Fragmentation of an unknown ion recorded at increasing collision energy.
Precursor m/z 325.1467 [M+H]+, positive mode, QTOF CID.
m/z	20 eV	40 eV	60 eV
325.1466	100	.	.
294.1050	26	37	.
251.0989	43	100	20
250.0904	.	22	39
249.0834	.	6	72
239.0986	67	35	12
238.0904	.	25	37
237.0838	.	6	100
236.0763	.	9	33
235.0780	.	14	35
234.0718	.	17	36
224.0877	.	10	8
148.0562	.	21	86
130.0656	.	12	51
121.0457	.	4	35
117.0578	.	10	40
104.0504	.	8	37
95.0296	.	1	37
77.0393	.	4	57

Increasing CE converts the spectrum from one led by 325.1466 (C18H18FN4O+) to one led by 237.0838 (C15H10FN2+).
Q: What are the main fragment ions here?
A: 294.1050 C17H13FN3O+; 251.0989 C16H12FN2+; 250.0904 C16H11FN2+; 249.0834 C16H10FN2+; 239.0986 C15H12FN2+; 237.0838 C15H10FN2+; 236.0763 C15H9FN2+; 235.0780 C16H10FN+
Q: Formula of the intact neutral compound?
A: C18H17FN4O
Q: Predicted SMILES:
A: c1cccc(-n2cc(CNC(=O)NC)c(-c3ccc(F)cc3)n2)c1
